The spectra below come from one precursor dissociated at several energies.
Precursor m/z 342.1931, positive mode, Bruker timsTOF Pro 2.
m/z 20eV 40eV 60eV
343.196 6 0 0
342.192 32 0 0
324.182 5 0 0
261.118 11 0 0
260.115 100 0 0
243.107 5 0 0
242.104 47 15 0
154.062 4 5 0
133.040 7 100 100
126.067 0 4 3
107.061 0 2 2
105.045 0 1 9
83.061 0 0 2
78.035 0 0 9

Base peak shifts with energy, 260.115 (C12H14N5O2+) first, then 133.040 (C7H5N2O+) at the top of the ramp.
- So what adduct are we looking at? [M+H]+
- Fragment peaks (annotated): 260.115 C12H14N5O2+, 242.104 C12H12N5O+, 133.040 C7H5N2O+
- Give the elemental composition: C18H23N5O2
- 2D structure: Cc1c(NC(=O)c2ccc(C#N)n2C)c(=O)n(C2CCCCC2)n1C
- Exam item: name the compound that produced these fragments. 5-cyano-N-(2-cyclohexyl-1,5-dimethyl-3-oxo-2,3-dihydro-1H-pyrazol-4-yl)-1-methyl-1H-pyrrole-2-carboxamide
